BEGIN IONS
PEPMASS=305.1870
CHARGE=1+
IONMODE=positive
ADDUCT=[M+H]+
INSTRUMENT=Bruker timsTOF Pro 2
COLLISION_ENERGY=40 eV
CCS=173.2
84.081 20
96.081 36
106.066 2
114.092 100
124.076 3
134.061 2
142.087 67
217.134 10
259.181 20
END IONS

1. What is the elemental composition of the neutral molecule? C17H24N2O3
2. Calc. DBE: 7
3. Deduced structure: CC(C)N(C(=O)CN1CCCC1(C)C(=O)O)c1ccccc1
